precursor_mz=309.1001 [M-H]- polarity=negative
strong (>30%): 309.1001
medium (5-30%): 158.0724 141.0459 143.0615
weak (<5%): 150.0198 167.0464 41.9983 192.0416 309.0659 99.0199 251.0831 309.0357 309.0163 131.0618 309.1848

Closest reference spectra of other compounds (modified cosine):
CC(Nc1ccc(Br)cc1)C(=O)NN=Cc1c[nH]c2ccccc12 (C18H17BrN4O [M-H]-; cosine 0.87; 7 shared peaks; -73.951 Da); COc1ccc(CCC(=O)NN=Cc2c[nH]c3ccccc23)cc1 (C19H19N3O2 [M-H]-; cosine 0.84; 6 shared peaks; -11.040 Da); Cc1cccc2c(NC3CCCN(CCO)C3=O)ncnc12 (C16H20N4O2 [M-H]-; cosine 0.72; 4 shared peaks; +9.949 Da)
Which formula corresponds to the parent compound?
C16H14N4O3
Exercise: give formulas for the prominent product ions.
167.0464 C7H7N2O3-, 158.0724 C9H8N3-, 150.0198 C7H4NO3-, 143.0615 C9H7N2-, 141.0459 C9H5N2-
What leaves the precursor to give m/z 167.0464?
C9H6N2
What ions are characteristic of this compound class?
41.9983 = cyanate
Deduced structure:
O=C(CNC(=O)c1ccco1)NN=Cc1c[nH]c2ccccc12
MS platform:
Orbitrap ID-X
Collision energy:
NCE 20%
